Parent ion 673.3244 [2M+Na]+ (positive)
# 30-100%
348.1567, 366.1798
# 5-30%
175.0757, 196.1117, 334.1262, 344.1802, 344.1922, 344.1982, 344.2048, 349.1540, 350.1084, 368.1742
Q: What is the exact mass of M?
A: 325.1678
Q: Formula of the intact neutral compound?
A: C20H23NO3
Q: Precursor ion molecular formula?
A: C40H46N2NaO6+
Q: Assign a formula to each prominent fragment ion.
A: 348.1567 C20H23NNaO3+, 196.1117 C14H14N+, 175.0757 C11H11O2+
Q: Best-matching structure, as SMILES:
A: O=C(CC(c1ccccc1)c1ccccc1)N1CC(O)CC1CO
Q: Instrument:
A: Bruker timsTOF Pro 2
Q: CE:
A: 40 eV
Q: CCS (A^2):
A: 263.9
